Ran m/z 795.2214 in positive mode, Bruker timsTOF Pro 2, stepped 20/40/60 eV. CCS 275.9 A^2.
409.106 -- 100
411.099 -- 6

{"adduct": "[2M+Na]+", "neutral_mass": "386.1164", "formula": "C18H24Cl2N2O3", "precursor_ion": "C36H48Cl4N4NaO6+"}
